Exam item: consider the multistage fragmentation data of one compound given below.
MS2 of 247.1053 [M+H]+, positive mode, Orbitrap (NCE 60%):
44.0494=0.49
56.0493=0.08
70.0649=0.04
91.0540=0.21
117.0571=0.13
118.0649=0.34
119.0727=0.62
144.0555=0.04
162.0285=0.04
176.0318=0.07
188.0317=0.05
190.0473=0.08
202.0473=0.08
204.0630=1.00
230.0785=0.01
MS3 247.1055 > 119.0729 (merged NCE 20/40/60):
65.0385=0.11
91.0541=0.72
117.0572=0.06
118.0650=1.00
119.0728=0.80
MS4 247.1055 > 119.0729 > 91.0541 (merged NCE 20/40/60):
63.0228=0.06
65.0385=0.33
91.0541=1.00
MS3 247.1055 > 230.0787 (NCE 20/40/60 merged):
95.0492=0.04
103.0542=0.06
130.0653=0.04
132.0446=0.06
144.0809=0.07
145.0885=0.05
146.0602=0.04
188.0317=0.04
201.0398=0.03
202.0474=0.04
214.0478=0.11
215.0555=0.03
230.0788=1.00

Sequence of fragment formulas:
C11H14F3N2O+ -(C3H5F3NO)-> C8H9N+ -(CH2N)-> C7H7+
C11H14F3N2O+ -(H3N)-> C11H11F3NO+
MolecularFormula: C11H13F3N2O. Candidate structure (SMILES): FC(F)(F)Oc1ccc(N2CCNCC2)cc1.
